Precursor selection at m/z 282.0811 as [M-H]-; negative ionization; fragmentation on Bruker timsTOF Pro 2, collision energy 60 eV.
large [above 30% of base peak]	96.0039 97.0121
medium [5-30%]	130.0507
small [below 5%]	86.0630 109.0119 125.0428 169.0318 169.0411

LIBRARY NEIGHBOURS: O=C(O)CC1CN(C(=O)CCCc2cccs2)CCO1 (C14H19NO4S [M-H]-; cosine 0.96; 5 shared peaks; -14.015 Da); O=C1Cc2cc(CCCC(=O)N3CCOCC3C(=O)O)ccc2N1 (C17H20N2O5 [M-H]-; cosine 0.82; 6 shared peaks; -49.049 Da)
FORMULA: C13H17NO4S
SMILES: O=C(O)C1COCCN1C(=O)CCCc1cccs1
